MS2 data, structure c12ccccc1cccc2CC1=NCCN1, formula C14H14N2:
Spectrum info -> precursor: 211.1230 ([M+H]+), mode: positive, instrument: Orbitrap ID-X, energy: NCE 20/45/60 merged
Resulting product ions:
44.049;299 <C2H6N+>
115.054;77
141.070;535 <C11H9+>
211.123;999 <C14H15N2+>
